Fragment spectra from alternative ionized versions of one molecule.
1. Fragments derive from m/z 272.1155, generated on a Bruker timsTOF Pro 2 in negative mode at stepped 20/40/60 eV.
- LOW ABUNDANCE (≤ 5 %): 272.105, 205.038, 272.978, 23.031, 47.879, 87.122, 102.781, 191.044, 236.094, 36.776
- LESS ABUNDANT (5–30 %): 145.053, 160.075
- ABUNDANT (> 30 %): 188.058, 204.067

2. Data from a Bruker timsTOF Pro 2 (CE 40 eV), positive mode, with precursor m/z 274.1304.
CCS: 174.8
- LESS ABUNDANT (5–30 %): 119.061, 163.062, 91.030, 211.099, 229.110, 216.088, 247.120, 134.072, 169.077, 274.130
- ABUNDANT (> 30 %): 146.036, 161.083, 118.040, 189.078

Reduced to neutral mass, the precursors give 273.1228 from 272.1155 as [M-H]-; 273.1231 from 274.1304 as [M+H]+.
MolecularFormula: C13H15N5O2. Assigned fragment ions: from the [M+H]+ precursor, 216.088 C10H10N5O+, 169.077 C11H9N2+, 119.061 C7H7N2+, 91.030 C5H3N2+. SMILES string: C1C(NC(=O)c2ccnc(-n3cncn3)c2)CC1(C)O.
